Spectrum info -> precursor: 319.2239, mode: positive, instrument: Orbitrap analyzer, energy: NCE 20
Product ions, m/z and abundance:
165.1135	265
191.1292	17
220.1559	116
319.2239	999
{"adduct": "[M+H]+", "neutral_mass": "318.2168", "candidate_formulas": "C16H26N6O (-0.6 ppm), C16H34N2S2 (+0.9 ppm), C15H30N2O5 (+3.6 ppm), C13H27FN6O2 (-4.2 ppm); 7 CHNOPSFCl formulas within 5 ppm", "formula": "C16H26N6O", "fragments": "220.1559 C11H18N5+; 165.1135 C8H13N4+", "smiles": "CN(C)c1ccc(N2CCN(CC(=O)N3CCCC3)CC2)nn1"}
